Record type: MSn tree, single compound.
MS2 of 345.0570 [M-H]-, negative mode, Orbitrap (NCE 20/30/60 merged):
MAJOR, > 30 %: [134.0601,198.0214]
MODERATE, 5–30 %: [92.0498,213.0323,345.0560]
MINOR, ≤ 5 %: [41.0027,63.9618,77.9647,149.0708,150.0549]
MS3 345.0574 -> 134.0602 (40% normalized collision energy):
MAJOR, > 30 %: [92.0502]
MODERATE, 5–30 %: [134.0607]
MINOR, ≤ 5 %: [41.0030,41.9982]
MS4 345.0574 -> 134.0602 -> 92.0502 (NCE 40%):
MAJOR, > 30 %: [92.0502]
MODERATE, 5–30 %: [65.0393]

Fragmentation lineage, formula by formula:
C13H17N2O5S2- -(C5H9NO4S2)-> C8H8NO- -(C2H2O)-> C6H6N-
FORMULA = C13H18N2O5S2
SMILES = CSCCC(NS(=O)(=O)c1ccc(NC(C)=O)cc1)C(=O)O
